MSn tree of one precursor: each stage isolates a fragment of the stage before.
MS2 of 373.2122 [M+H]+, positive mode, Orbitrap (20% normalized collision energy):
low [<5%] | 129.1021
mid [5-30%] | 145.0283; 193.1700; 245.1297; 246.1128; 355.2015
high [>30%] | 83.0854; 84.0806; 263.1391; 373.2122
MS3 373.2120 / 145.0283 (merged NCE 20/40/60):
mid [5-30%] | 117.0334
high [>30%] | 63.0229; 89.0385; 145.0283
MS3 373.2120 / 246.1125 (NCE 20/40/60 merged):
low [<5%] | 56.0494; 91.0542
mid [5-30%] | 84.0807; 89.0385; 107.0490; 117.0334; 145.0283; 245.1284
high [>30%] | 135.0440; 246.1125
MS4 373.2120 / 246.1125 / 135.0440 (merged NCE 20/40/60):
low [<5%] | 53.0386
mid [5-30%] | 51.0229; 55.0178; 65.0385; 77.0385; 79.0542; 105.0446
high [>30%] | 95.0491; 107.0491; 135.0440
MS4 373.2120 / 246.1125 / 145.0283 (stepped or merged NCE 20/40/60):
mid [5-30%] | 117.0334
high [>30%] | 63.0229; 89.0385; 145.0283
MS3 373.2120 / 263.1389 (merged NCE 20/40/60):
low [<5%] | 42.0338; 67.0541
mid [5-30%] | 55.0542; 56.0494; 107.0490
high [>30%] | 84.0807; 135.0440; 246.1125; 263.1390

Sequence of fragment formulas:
C21H29N2O4+, minus C12H24N2O2 gives C9H5O2+
C21H29N2O4+, minus C7H13NO gives C14H16NO3+, minus C6H9NO gives C8H7O2+
C21H29N2O4+, minus C7H13NO gives C14H16NO3+, minus C5H11NO gives C9H5O2+
C21H29N2O4+, minus C7H10O gives C14H19N2O3+
Formula: C21H28N2O4
Smiles: O=C(O)c1ccc(CC(=O)N2CCC(NC(=O)C3CCCCC3)CC2)cc1
